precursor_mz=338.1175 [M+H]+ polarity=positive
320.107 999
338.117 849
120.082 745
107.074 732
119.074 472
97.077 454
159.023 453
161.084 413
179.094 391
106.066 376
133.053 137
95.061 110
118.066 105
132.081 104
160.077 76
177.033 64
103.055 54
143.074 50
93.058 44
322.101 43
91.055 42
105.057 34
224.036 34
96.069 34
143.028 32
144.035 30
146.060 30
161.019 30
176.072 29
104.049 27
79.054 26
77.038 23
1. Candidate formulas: C15H19N3O4S (+1.8 ppm), C13H16FN7OS (-5.6 ppm), C8H19F3N5O4P (-7.3 ppm), C11H12F5N7 (+8.3 ppm), C12H15N7O5 (-9.6 ppm); 68 CHNOPSFCl formulas within 10 ppm
2. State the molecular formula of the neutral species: C15H19N3O4S
3. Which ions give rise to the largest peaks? 320.107 C15H18N3O3S+, 120.082 C8H10N+, 107.074 C7H9N+
4. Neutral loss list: H2O (water) to 320.107
5. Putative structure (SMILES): n1(C)cc(S(=O)(=O)Nc2cccc(CCCC(=O)O)c2)nc1C
6. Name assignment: 4-[3-(1,2-dimethyl-1H-imidazole-4-sulfonamido)phenyl]butanoic acid
7. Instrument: Bruker timsTOF Pro 2
8. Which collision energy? stepped 20/40/60 eV
9. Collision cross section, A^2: 168.4
